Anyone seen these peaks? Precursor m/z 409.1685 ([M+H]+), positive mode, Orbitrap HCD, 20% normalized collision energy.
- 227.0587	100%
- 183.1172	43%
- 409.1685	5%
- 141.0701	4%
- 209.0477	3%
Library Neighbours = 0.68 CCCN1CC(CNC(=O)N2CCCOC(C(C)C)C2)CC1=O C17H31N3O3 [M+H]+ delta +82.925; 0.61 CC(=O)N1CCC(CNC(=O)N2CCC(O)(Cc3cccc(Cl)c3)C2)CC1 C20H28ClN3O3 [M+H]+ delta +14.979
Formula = C24H25ClN2O2
Precursor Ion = C24H26ClN2O2+
Fragments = 227.0587 C10H12ClN2O2+; 183.1172 C14H15+; 141.0701 C11H9+
Rdbe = 13
Smiles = c1cc2ccccc2cc1CC(C)(C)NCC(O)COc1cccc(Cl)c1C#N
